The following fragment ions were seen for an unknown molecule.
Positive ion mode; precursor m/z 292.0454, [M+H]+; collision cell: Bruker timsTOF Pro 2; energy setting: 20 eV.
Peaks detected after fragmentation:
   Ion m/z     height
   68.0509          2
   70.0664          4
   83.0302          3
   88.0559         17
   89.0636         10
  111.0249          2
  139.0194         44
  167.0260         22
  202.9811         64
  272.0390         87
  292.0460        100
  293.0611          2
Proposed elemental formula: C11H11F2NO4S
Structure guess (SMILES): O=C(O)c1ccc(S(=O)(=O)N2CCC(F)C2)cc1F
